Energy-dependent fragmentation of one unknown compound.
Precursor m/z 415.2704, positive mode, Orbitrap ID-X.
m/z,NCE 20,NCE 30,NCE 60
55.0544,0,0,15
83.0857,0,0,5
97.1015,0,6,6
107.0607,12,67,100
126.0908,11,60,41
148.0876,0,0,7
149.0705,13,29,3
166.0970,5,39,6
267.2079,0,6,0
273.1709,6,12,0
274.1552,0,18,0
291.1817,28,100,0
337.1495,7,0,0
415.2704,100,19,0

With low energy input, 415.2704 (C23H35N4O3+) is the prominent product ion; with high energy input, 107.0607 (C6H7N2+) is.
PRECURSOR_TYPE:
[M+H]+
Formula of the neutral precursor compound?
C23H34N4O3
Any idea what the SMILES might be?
CC(=O)Nc1ccc(CNC(=O)C2CCC(NC(=O)CC3CCCCC3)CC2)cn1
